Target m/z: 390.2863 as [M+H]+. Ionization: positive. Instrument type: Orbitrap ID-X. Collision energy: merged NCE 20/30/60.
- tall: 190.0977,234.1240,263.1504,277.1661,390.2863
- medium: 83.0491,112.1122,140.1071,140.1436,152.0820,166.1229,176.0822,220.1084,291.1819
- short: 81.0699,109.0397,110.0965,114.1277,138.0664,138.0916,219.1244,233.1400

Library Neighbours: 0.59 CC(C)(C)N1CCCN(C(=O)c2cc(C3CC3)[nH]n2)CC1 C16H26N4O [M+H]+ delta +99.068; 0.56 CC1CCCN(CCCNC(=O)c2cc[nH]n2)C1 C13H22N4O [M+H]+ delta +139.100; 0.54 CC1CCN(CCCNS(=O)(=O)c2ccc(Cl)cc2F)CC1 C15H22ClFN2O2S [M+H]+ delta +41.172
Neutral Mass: 389.2791
Formula: C21H35N5O2
Fragments: 291.1819 C15H23N4O2+; 277.1661 C14H21N4O2+; 263.1504 C13H19N4O2+; 234.1240 C12H16N3O2+; 190.0977 C10H12N3O+
Smiles: COc1nccc(N2CCC(CC(=O)NCCCN3CCC(C)CC3)CC2)n1
Name: 2-[1-(2-METHOXYPYRIMIDIN-4-YL)PIPERIDIN-4-YL]-N-[3-(4-METHYLPIPERIDIN-1-YL)PROPYL]ACETAMIDE
